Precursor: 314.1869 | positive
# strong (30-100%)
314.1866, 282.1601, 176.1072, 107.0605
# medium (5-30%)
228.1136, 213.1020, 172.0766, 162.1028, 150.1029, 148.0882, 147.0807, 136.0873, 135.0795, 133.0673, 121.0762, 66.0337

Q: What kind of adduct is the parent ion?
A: [M+H]+
Q: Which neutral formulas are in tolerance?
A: C13H26F3N3S (-1.1 ppm), C18H23N3O2 (+1.9 ppm), C14H29ClFNO3 (-7.6 ppm); 26 CHNOPSFCl formulas within 10 ppm
Q: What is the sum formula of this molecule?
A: C18H23N3O2
Q: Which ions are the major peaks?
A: 282.1601 C17H20N3O+; 176.1072 C11H14NO+; 107.0605 C6H7N2+
Q: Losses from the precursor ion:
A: CH4O (methanol) to 282.1601
Q: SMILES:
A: COCc1nc(C)cc(N2CCC(c3ccc(O)cc3)CC2)n1
Q: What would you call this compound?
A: 4-{1-[2-(methoxymethyl)-6-methylpyrimidin-4-yl]piperidin-4-yl}phenol
Q: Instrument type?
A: Bruker timsTOF Pro 2
Q: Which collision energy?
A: 40 eV
Q: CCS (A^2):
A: 184.5
